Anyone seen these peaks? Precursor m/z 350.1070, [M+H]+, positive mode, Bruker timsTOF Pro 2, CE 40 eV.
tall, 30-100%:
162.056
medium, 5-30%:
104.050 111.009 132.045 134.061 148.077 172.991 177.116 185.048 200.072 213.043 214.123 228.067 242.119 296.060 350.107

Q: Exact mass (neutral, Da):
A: 349.0984
Q: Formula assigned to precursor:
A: C17H20NO5S+
Q: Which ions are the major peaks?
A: 228.067 C13H10NO3+, 213.043 C12H7NO3+, 200.072 C12H10NO2+, 172.991 C6H5O4S+, 162.056 C9H8NO2+, 134.061 C8H8NO+, 132.045 C8H6NO+, 104.050 C7H6N+
Q: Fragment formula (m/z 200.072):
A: C12H10NO2+
Q: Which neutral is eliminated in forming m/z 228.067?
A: C4H10O2S
Q: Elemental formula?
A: C17H19NO5S
Q: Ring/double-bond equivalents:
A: 9
Q: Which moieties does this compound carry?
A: amide, sulfone, methoxy, benzene ring, furan
Q: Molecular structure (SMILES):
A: COc1cccc2c1CCCCN2C(=O)c1ccc(S(C)(=O)=O)o1
